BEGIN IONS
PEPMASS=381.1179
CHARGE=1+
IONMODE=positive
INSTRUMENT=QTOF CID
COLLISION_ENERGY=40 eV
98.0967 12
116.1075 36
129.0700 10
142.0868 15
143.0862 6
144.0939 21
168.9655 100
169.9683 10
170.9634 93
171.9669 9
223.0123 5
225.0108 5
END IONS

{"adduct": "[M+H]+", "formula": "C18H25BrN2O2", "smiles": "O=C(NC(c1ccc(Br)cc1)C1CCC1)N1CCC(CO)CC1"}
